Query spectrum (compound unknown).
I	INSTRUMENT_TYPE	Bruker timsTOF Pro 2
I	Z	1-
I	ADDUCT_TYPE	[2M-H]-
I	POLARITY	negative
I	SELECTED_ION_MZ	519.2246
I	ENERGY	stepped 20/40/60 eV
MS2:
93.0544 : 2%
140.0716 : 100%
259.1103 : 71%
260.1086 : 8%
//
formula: C14H16N2O3
smiles: O=C(Cc1cccnc1)NC1CC(C(=O)O)C2CC12
name: rac-(1R,2R,4S,5S)-4-[2-(pyridin-3-yl)acetamido]bicyclo[3.1.0]hexane-2-carboxylic acid
